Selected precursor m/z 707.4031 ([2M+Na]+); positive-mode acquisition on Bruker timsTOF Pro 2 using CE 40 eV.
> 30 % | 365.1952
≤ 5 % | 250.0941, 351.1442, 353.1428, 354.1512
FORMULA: C19H26N4O2
